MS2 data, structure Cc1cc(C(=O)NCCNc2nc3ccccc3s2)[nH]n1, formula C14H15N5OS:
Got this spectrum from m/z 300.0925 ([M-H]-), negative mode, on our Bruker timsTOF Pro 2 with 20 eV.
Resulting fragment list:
- ion 124.0519: 60
- ion 149.0178: 999
- ion 150.0674: 147
- ion 192.0599: 28
- ion 218.0391: 70
- ion 300.0927: 668
Collision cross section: 168.4
